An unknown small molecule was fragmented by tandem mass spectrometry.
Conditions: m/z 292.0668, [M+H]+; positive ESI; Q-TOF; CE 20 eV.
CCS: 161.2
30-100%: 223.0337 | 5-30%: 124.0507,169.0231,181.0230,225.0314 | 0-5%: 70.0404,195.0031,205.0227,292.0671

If [M+H]+ is correct, the neutral compound is 292.0668 - 1.0073 = 291.0595 Da.
formula_candidates=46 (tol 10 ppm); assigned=C12H10FN5OS; error=+1.8 ppm; rdbe=10
Proposed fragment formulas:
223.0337 C10H8FN2OS+, loss of C2H3N3
181.0230 C8H6FN2S+, loss of C4H5N3O
169.0231 C7H6FN2S+, loss of C5H5N3O
124.0507 C5H6N3O+, loss of C7H5FN2S
Interpreted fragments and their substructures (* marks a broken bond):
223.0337 *CCC(=O)Nc1nc2ccc(F)cc2s1
169.0231 *Nc1nc2ccc(F)cc2s1
124.0507 *C(=O)CCn1cncn1
These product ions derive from O=C(CCn1cncn1)Nc1nc2ccc(F)cc2s1, molecular formula C12H10FN5OS.
